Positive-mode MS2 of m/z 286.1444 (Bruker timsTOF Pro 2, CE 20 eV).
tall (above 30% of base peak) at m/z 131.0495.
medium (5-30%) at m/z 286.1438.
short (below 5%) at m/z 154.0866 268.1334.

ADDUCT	[M+H]+
CANDIDATE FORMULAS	C10H19N7OS (-0.2 ppm), C17H19NO3 (+2.2 ppm), C15H21F2NS (+3.0 ppm), C9H24ClN5OS (-6.6 ppm); 24 CHNOPSFCl formulas within 10 ppm
FORMULA	C17H19NO3
SMILES	C12(C(=O)O)CCCC1CN(Cc1cc3ccccc3o1)C2
